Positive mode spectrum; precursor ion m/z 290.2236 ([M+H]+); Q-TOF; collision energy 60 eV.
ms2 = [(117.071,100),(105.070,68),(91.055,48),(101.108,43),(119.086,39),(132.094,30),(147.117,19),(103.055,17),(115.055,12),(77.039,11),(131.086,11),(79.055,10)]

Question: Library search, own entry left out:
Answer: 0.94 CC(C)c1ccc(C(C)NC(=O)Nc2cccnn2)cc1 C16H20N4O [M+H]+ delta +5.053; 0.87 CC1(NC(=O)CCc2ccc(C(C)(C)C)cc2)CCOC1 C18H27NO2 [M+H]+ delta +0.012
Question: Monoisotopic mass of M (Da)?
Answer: 289.2154
Question: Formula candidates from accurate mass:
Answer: C17H27N3O (+3.2 ppm), C16H32ClNO (-3.2 ppm), C10H24FN9 (+8.5 ppm); 6 CHNOPSFCl formulas within 10 ppm
Question: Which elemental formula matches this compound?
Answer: C17H27N3O
Question: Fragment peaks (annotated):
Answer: 119.086 C9H11+; 117.071 C9H9+; 105.070 C8H9+; 101.108 C5H13N2+; 91.055 C7H7+
Question: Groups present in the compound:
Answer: tertiary amine; urea; benzene ring
Question: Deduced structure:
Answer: c1cc(C(C)N2CCCN(C(N)=O)CC2)ccc1C(C)C
Question: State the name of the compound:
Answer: 4-{1-[4-(propan-2-yl)phenyl]ethyl}-1,4-diazepane-1-carboxamide
